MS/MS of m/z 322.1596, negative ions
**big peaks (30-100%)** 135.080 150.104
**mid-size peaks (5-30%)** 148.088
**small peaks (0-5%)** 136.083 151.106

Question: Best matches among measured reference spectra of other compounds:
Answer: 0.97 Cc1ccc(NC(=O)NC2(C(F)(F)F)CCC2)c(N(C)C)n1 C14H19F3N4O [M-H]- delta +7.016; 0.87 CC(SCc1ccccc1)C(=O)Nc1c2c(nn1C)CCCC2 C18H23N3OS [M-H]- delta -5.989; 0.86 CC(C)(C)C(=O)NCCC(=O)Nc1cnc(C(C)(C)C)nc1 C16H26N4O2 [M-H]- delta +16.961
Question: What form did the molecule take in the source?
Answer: [M-H]-
Question: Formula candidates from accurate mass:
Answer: C16H25N3O2S (+0.4 ppm), C14H24F3N3S (+8.0 ppm), C18H23F2NO2 (-8.7 ppm); 27 CHNOPSFCl formulas within 10 ppm
Question: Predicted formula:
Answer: C16H25N3O2S
Question: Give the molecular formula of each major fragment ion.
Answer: 150.104 C8H12N3-, 148.088 C8H10N3-
Question: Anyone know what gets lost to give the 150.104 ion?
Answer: C8H12O2S
Question: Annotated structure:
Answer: Cn1nc2c(c1NC(=O)CSCC1CCCCO1)CCCC2
Question: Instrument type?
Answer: Bruker timsTOF Pro 2
Question: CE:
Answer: 60 eV
Question: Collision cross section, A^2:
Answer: 191.5
